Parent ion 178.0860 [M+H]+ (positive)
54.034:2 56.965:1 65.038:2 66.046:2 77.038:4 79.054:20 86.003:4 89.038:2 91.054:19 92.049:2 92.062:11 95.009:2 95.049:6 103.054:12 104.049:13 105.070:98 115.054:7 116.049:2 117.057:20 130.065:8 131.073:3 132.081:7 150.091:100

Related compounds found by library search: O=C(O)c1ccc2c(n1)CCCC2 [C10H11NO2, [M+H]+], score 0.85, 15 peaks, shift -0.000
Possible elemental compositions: C10H11NO2 (-1.4 ppm), C5H12ClN5 (+3.4 ppm)
Neutral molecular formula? C10H11NO2
What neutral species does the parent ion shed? CO (carbon monoxide) to 150.091
What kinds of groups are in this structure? carboxylic acid, pyridine
Q: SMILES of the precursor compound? O=C(O)c1cc2c(cn1)CCCC2
Instrument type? Orbitrap ID-X
Which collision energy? NCE 60
